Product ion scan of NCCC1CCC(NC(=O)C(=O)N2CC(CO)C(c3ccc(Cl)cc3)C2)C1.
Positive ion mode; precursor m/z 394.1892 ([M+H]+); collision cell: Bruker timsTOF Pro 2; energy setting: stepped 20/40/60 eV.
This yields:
s, above 30% of base peak: 394.190
m, 5-30%: 95.086,177.047,142.078,112.113,125.016,151.032,165.047,238.064,212.083,141.071,138.091
w, below 5%: 283.085,130.077,67.055,175.032,155.118,115.055
CCS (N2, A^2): 201.5
